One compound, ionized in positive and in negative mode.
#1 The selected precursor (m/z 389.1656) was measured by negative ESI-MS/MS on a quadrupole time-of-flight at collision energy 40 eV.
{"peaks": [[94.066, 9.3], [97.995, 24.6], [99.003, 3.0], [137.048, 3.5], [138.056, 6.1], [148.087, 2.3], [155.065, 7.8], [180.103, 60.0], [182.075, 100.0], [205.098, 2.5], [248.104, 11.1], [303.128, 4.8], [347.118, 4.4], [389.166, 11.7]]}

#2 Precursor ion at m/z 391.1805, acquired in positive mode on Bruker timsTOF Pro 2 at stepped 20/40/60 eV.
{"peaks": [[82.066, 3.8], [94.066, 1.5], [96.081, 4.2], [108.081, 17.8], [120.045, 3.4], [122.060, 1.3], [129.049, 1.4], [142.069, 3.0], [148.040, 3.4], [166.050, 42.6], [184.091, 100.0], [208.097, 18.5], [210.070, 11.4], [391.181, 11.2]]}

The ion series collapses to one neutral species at 390.1729 from 389.1656 as [M-H]-, 390.1732 from 391.1805 as [M+H]+.
So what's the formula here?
C19H26N4O3S
For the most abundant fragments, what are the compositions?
from the [M+H]+ precursor, 210.070 C9H12N3OS+; 208.097 C11H14NO3+; 184.091 C8H14N3S+; 166.050 C8H8NO3+; 108.081 C7H10N+
Structure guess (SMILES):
Cc1[nH]c(C(=O)Nc2ncc(C3CCNCC3)s2)c(C)c1C(=O)OC(C)C
